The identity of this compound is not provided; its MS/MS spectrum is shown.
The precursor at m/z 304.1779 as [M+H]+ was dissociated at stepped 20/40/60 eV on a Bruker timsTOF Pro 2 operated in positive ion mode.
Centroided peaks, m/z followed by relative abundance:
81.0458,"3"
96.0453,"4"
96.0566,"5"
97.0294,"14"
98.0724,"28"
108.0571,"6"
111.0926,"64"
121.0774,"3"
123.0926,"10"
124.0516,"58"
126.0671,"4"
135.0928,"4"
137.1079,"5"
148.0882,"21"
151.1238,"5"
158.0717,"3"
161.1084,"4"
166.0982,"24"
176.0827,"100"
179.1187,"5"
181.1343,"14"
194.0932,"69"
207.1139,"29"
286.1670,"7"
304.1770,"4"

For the [M+H]+ case the neutral comes to 304.1779 - 1.0073 = 303.1706 Da.
There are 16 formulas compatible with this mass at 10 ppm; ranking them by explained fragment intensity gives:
C15H21N5O2 +3.6 ppm, 100%
C10H22ClN9 +6.4 ppm, 91%
C10H19F2N9 -8.3 ppm, 62%
Under C15H21N5O2, m/z 286.1670 reads as C15H20N5O+; under C10H22ClN9 it has no valid formula.
Selected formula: C15H21N5O2 (error +3.6 ppm, RDBE 8).
My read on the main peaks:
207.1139 C11H15N2O2+, loss of C4H7N3
194.0932 C9H12N3O2+, loss of C6H10N2
176.0827 C9H10N3O+, loss of C6H12N2O
166.0982 C8H12N3O+, loss of C7H10N2O
148.0882 C8H10N3+, loss of C7H12N2O2
124.0516 C5H6N3O+, loss of C10H16N2O
111.0926 C6H11N2+, loss of C9H11N3O2
98.0724 C4H8N3+, loss of C11H14N2O2
97.0294 C5H5O2+, loss of C10H17N5
Fragment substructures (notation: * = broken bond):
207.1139 *C(=O)C1CCOC1c1c(C)nn(C)c1C
194.0932 *C1OCCC1C(=O)Nc1cc(C)n[nH]1
166.0982 *CCC(*)C(=O)Nc1cc(C)n[nH]1
124.0516 *C(=O)Nc1cc(C)n[nH]1
Solution: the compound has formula C15H21N5O2 and SMILES Cc1cc(NC(=O)C2CCOC2c2c(C)nn(C)c2C)[nH]n1.
